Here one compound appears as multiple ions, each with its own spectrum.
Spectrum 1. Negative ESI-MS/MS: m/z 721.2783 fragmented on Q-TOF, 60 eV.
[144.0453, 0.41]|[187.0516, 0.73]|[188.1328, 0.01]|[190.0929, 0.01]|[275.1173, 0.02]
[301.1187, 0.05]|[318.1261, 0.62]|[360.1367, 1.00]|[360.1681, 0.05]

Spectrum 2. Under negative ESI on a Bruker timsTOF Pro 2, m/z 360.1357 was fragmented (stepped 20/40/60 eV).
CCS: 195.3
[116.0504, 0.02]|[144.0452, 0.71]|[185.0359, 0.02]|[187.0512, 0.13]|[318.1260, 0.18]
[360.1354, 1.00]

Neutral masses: 361.1428 from 721.2783 as [2M-H]-, 361.1430 from 360.1357 as [M-H]-.
Molecular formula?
C21H19N3O3
Assign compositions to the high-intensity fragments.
from the [M-H]- precursor, 318.1260 C19H16N3O2-; 187.0512 C10H7N2O2-; 144.0452 C9H6NO-
Structural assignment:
CC(=O)N1CCC(NC(=O)c2c[nH]c(=O)c3ccccc23)c2ccccc21
